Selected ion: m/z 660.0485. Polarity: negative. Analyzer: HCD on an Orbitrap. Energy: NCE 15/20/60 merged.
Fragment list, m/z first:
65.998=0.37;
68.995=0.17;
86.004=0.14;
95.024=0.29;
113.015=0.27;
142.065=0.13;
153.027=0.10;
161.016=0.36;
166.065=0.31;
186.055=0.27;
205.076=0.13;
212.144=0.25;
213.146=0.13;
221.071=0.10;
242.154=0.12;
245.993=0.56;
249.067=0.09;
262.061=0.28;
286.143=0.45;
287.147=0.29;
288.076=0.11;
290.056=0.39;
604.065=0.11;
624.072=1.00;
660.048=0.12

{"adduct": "[M+Cl]-", "formula": "C26H17ClF9N3O3", "name": "Afoxolaner", "smiles": "O=C(CNC(=O)c1ccc(C2=NOC(c3cc(Cl)cc(C(F)(F)F)c3)(C(F)(F)F)C2)c2ccccc12)NCC(F)(F)F"}
